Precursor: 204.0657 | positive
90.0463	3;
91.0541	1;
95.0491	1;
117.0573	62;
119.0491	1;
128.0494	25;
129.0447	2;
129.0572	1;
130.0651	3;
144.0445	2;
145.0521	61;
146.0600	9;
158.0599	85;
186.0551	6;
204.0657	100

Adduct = [M+H]+
Neutral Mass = 203.0582
Formula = C11H9NO3
Smiles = O=C(O)COc1cccc2cccnc12
Instrument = Orbitrap ID-X
Collision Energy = NCE 20/30/60 merged
